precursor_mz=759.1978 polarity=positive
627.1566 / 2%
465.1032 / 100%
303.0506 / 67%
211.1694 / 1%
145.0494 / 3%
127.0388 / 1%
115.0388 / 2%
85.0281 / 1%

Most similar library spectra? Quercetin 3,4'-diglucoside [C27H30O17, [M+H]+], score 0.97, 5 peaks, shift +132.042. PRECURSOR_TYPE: [M+H]+. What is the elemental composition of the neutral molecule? C32H38O21. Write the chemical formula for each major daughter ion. 465.1032 C21H21O12+, 303.0506 C15H11O7+. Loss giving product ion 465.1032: C11H18O9. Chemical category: Phenylpropanoids and polyketides > Flavonoids > Flavonoid glycosides. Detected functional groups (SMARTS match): phenol, alcohol, glycoside, benzene ring. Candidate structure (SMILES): O=c1c(OC2OC(CO)C(O)C(OC3OC(CO)C(O)C(O)C3OC3OCC(O)C(O)C3O)C2O)c(-c2ccc(O)c(O)c2)oc2cc(O)cc(O)c12. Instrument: Orbitrap ID-X. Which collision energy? NCE 15%.
